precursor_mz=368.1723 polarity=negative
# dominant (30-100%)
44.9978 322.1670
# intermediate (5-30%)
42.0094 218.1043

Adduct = [M+HCOO]-
Formula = C18H21N5O
Fragments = 322.1670 C18H20N5O-; 218.1043 C10H12N5O-
Neutral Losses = CH2O2 (formic acid from the adduct) to 322.1670
Smiles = CCn1nnnc1NCc1cccc(OCc2ccc(C)cc2)c1
Instrument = Orbitrap ID-X
Collision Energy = NCE 15%
